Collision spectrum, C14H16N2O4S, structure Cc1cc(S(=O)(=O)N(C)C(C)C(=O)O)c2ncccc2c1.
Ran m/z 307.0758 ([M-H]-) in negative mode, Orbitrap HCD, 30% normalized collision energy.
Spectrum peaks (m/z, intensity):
LARGE (above 30% of base peak): 142.0656 [C10H8N-] / 158.0606 / 206.0274 [C10H8NO2S-]. MEDIUM (5-30%): 63.9620 [O2S-] / 64.9698 [HO2S-] / 171.0922 / 235.0541 [C11H11N2O2S-].
